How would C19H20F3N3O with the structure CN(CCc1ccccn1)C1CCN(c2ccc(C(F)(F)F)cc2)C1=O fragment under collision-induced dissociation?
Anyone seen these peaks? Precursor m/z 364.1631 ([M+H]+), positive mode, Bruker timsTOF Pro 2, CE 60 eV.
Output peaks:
70.066 15 C4H8N+
72.082 55 C4H10N+
106.066 7
130.066 14
131.073 16 C9H9N+
145.027 47 C7H4F3+
172.038 100 C8H5F3N+
173.036 14
174.053 9 C8H7F3N+
180.062 16 C10H8F2N+
185.045 3 C9H6F3N+
188.069 4 C9H9F3N+
200.069 31 C10H9F3N+
212.070 4 C11H9F3N+
228.064 19 C11H9F3NO+
243.111 15 C12H14F3N2+
CCS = 185.7
